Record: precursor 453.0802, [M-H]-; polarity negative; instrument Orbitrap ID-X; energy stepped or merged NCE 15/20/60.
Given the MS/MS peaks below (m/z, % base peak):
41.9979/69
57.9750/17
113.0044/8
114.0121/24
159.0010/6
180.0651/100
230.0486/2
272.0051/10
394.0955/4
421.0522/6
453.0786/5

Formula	C20H18N6O3S2
Smiles	COc1cccc(OC)c1C(=O)NC(=S)Nc1cccc(-c2nn3c(C)nnc3s2)c1
